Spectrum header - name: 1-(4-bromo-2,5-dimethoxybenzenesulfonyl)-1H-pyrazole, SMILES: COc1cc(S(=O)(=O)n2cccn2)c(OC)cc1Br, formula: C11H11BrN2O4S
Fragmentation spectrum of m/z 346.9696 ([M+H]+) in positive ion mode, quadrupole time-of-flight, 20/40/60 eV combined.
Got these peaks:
76.0313:9 77.0387:17 78.0469:77 108.0574:100 124.0522:20 136.0522:51 154.9494:33 169.9365:29 184.9595:20 186.9755:19 214.9702:59 230.9659:20 278.9324:31
CCS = 163.7
